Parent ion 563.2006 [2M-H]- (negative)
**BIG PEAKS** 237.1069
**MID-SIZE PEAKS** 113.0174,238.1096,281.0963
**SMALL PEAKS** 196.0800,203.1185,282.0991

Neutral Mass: 282.1038
Formula: C13H18N2O3S
Precursor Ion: C26H35N4O6S2-
Smiles: CC1(C)C(C(=O)NCc2nc(C(=O)O)cs2)C1(C)C
Instrument: Bruker timsTOF Pro 2
Collision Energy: 40 eV
Ccs: 233.4
